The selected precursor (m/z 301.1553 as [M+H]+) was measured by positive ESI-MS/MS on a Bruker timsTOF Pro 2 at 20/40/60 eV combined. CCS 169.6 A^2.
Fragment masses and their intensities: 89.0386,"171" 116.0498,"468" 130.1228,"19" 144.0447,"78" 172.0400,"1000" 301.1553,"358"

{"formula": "C17H20N2O3", "smiles": "COCC1(C)CCN(C(=O)c2cccc3ccc(O)nc23)C1"}
